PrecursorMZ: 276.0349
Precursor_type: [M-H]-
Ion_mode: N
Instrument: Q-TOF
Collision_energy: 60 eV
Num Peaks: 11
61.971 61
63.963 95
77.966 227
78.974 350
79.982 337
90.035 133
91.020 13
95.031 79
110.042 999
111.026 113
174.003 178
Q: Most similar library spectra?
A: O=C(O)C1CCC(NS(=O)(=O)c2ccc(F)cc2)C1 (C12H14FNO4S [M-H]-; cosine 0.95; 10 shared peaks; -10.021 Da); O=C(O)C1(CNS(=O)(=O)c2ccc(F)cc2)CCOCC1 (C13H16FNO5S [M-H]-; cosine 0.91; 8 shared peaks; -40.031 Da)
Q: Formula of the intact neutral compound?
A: C10H12FNO5S
Q: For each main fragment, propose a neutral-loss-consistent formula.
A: 174.003 C6H5FNO2S-, 79.982 H2NO2S-, 78.974 HNO2S-, 77.966 NO2S-, 63.963 O2S-
Q: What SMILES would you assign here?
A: C(NS(=O)(=O)c1ccc(F)cc1)C(C)(O)C(=O)O
